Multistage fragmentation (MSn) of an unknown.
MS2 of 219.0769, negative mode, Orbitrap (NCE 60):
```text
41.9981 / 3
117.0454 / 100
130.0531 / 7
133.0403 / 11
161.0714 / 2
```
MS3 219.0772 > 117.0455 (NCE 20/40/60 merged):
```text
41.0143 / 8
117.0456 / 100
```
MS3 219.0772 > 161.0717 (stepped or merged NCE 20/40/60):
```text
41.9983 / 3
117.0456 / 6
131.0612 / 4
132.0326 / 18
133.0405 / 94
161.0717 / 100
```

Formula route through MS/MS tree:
C11H11N2O3- -(C4H6O3)-> C7H5N2-
C11H11N2O3- -(C2H2O2)-> C9H9N2O-
Ionized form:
[M-H]-
Proposed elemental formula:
C11H12N2O3
Compound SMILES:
CCn1c(=O)n(CC(=O)O)c2ccccc21
